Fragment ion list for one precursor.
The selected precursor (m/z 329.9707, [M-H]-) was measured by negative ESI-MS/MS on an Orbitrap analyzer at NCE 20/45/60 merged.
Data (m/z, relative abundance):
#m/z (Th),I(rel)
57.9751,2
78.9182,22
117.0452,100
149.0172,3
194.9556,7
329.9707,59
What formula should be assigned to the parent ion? C14H9BrN3S-. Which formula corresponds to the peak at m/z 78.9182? Br-. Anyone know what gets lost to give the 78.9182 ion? C14H9N3S. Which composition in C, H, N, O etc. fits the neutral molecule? C14H10BrN3S. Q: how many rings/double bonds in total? 11. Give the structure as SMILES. Brc1ccc(-c2nnc(Nc3ccccc3)s2)cc1.
